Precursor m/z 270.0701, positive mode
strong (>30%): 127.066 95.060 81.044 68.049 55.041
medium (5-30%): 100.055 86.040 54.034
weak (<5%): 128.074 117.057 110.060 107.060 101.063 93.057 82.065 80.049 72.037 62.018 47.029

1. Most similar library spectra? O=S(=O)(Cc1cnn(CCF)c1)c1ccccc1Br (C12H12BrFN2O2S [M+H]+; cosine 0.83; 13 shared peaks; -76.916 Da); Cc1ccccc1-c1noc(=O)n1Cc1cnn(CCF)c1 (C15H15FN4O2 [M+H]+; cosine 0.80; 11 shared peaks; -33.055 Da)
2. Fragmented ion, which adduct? [M+H]+
3. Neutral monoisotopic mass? 269.0634
4. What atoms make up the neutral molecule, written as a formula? C11H12FN3O2S
5. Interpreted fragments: 127.066 C6H8FN2+; 95.060 C5H7N2+; 81.044 C4H5N2+
6. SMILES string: O=S(=O)(Cc1cnn(CCF)c1)c1ccccn1
7. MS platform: Orbitrap ID-X
8. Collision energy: 60% (normalized)
